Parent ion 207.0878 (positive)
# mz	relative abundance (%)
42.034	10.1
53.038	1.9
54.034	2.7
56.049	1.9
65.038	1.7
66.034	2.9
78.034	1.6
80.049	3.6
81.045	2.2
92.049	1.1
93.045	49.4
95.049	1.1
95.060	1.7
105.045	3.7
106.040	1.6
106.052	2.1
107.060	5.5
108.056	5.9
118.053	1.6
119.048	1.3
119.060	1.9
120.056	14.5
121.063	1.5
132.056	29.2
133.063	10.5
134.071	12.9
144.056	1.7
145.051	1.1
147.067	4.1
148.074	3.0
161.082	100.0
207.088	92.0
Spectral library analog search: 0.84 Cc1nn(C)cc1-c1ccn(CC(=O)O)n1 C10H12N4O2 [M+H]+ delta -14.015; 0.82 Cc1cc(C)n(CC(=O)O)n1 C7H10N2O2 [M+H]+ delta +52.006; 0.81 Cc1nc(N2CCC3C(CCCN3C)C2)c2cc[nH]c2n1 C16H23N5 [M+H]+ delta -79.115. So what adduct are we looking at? [M+H]+. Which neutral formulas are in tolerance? C9H10N4O2 (+0.7 ppm), C9H18OS2 (+3.0 ppm), C6H11FN4O3 (-4.8 ppm). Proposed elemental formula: C9H10N4O2. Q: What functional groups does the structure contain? carboxylic acid, pyrazole. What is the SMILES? Cn1cc(-c2ccn(CC(=O)O)n2)cn1. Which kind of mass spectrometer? Orbitrap ID-X, MSn scans merged into one pseudo-MS2. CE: stepped or merged NCE 20/30/40/45/60.
